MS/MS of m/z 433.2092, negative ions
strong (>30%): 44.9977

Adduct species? [M+HCOO]-
Neutral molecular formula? C20H28N4O4
Formula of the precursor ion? C21H29N4O6-
Identify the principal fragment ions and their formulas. 44.9977 CHO2-
Functional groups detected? amide, methoxy, secondary amine, tertiary amine, carbamate, benzene ring, piperidine
SMILES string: COc1ccc(CNC(=O)CN2CCC(N3C(=O)OC4CNCC43)CC2)cc1
Instrument: Orbitrap ID-X
CE: NCE 60%
